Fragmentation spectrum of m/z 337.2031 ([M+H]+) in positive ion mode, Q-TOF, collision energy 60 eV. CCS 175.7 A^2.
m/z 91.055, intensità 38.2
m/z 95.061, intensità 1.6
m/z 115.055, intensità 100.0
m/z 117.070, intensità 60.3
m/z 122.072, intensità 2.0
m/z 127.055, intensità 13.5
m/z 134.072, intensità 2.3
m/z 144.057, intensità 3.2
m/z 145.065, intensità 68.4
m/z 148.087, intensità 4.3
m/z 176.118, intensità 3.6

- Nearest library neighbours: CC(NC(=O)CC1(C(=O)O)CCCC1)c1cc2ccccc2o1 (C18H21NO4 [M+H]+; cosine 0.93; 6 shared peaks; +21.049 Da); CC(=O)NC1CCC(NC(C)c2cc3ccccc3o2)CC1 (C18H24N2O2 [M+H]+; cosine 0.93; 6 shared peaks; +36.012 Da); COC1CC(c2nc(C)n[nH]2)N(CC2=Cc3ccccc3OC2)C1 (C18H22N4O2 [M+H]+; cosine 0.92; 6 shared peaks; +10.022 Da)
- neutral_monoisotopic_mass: 336.1950
- Possible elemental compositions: C20H24N4O (+2.4 ppm), C19H29ClN2O (-3.0 ppm), C17H34ClO2P (-7.9 ppm); 25 CHNOPSFCl formulas within 10 ppm
- So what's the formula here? C20H24N4O
- Tentative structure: C1CCN(c2ccc(C)nn2)CC1NCC1=Cc2ccccc2OC1
- Proper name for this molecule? N-[(2H-chromen-3-yl)methyl]-1-(6-methylpyridazin-3-yl)piperidin-3-amine
